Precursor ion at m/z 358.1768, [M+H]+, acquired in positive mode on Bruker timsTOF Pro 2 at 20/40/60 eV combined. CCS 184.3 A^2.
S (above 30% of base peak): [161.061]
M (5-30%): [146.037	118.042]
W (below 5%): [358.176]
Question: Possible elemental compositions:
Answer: C19H23N3O4 (+1.9 ppm), C17H25F2N3OS (+2.5 ppm), C24H23NO2 (-9.4 ppm); 55 CHNOPSFCl formulas within 10 ppm
Question: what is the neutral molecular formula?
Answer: C19H23N3O4
Question: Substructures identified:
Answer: alcohol; methoxy; tertiary amine; benzene ring; piperidine; furan
Question: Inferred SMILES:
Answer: COc1ccc2oc(CN3CCCC(O)(Cc4nc(C)no4)C3)cc2c1
